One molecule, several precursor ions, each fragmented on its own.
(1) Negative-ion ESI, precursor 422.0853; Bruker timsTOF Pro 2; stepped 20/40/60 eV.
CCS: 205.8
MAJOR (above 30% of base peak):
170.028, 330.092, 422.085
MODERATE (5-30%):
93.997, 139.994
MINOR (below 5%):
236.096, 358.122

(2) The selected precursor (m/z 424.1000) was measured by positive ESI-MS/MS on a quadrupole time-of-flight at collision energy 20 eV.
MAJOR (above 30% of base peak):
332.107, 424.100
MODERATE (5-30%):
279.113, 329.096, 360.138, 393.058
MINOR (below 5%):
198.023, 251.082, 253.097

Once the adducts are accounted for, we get 423.0926 from 422.0853 as [M-H]-, 423.0927 from 424.1000 as [M+H]+.
Q: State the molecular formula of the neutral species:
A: C18H21N3O5S2
Q: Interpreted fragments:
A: from the [M-H]- precursor, 330.092 C16H16N3O3S-; 170.028 C7H8NO2S-; 93.997 CH4NO2S-
Q: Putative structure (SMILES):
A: CNS(=O)(=O)c1ccc(C(=O)Nc2ccc(C)c(N3CCCS3(=O)=O)c2)cc1
Q: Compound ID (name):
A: N-[3-(1,1-dioxo-1lambda6,2-thiazolidin-2-yl)-4-methylphenyl]-4-(methylsulfamoyl)benzamide
